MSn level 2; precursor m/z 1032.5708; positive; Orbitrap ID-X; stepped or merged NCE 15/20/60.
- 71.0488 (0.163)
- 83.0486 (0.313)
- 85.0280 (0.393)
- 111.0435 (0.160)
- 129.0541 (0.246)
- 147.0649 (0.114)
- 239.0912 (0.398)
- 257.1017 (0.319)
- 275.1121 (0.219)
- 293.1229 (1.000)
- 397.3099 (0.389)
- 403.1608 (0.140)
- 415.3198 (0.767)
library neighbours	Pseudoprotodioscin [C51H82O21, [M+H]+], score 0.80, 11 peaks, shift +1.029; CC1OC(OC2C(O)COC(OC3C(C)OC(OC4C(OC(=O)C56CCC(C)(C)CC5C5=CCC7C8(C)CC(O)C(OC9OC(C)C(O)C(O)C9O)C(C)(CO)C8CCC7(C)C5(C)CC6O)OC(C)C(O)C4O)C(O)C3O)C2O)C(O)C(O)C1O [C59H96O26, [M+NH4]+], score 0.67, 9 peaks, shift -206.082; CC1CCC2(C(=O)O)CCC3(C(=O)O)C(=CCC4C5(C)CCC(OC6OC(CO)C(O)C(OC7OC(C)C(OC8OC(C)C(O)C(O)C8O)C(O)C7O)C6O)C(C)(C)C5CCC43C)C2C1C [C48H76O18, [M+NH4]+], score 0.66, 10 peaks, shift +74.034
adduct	[M+NH4]+
formula	C51H82O20
class	Lipids and lipid-like molecules > Steroids and steroid derivatives
np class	Terpenoids > Steroids
smiles	CC1CCC2(OC1)OC1CC3C4CC=C5CC(OC6OC(CO)C(OC7OC(C)C(OC8OC(C)C(O)C(O)C8O)C(O)C7O)C(O)C6OC6OC(C)C(O)C(O)C6O)CCC5(C)C4CCC3(C)C1C2C
name	Formosanin C
reported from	Paris polyphylla, Trachycarpus wagnerianus, among others
